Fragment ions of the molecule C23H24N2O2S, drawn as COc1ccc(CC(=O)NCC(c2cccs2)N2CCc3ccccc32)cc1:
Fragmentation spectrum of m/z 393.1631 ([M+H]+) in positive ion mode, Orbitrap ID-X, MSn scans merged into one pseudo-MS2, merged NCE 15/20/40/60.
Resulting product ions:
abundant (above 30% of base peak):
274.090 [C15H16NO2S+],126.037 [C6H8NS+],121.065 [C8H9O+]
less abundant (5-30%):
99.026 [C5H7S+],97.011 [C5H5S+],95.049 [C6H7O+],93.057 [C6H7N+],91.054 [C7H7+],78.046 [C6H6+]
low abundance (below 5%):
215.072,82.065,77.038 [C6H5+],67.042,65.038 [C5H5+],52.031,51.023
